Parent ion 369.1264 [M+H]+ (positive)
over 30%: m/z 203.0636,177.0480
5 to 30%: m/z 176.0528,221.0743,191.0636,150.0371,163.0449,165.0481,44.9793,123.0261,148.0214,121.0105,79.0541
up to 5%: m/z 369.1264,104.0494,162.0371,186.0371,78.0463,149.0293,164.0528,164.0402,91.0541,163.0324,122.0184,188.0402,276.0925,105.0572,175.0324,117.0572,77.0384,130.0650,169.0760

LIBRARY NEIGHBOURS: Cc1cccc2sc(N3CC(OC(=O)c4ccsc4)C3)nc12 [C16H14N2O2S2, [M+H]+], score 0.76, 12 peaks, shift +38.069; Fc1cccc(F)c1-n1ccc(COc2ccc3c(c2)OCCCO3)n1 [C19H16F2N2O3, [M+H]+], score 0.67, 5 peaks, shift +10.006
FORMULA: C20H20N2O3S
PRECURSOR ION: C20H21N2O3S+
SMILES: Cc1cccc2sc(N3CC(OC(=O)C(C)Oc4ccccc4)C3)nc12
INSTRUMENT: Orbitrap ID-X, MSn scans merged into one pseudo-MS2
COLLISION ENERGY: stepped or merged NCE 20/30/40/60
